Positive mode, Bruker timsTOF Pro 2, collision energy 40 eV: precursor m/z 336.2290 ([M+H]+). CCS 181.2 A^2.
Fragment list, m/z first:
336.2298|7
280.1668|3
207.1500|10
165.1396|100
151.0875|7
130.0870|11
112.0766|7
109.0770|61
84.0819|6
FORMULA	C18H29N3O3
GROUPS	carboxylic acid, amide, pyrrolidine, pyrazole
SMILES	Cc1nn(CC(C)C)c(C)c1CCC(=O)N1CCC(C)(C(=O)O)C1
NAME	1-{3-[3,5-dimethyl-1-(2-methylpropyl)-1H-pyrazol-4-yl]propanoyl}-3-methylpyrrolidine-3-carboxylic acid
